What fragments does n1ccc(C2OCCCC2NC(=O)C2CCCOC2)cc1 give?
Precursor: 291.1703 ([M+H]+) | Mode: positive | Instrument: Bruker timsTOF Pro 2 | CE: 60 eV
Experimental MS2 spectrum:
MZ = { 79.043, 80.050, 106.066, 134.061, 162.092 };
intensity = { 30, 60, 241, 1000, 36 };
CCS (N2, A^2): 166.3
